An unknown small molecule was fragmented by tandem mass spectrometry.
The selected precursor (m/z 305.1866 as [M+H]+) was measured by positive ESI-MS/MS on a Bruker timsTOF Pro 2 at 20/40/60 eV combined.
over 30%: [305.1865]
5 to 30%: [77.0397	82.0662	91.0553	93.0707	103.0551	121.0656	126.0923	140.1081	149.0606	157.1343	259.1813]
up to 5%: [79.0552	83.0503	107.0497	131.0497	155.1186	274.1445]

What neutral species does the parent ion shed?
CH2O2 (formic acid (or H2O + CO)) to 259.1813
Neutral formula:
C17H24N2O3
Notes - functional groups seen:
carboxylic acid; amide; tertiary amine; benzene ring; piperidine
Predicted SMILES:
CNC(=O)CC1CCN(C(C(=O)O)c2ccccc2C)CC1
Name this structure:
2-{4-[(methylcarbamoyl)methyl]piperidin-1-yl}-2-(2-methylphenyl)acetic acid
